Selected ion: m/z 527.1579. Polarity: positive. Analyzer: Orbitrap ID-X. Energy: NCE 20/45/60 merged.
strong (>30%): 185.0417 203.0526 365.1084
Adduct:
[M+Na]+
Predicted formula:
C18H32O16
SMILES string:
OCC1OC(OC2C(O)C(CO)OC2(CO)OC2OC(CO)C(O)C(O)C2O)C(O)C(O)C1O
Record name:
Melezitose
